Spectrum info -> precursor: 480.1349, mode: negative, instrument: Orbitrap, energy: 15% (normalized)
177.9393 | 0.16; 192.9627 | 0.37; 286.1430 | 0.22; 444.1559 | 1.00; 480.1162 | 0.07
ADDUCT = [M+Cl]-
CANDIDATE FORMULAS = C15H24FN9O4S (-0.2 ppm), C24H28ClNO5 (-0.2 ppm), C15H30ClFN5O5P (-0.5 ppm), C14H23N9O8 (-3.3 ppm), C16H25FN7O5P (+3.6 ppm); 97 CHNOPSFCl formulas within 5 ppm
FORMULA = C24H28ClNO5
SMILES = COc1cc(C2C(C(=O)OC3CCCCC3)=C(C)NC3=C2C(=O)CCC3)cc(Cl)c1O
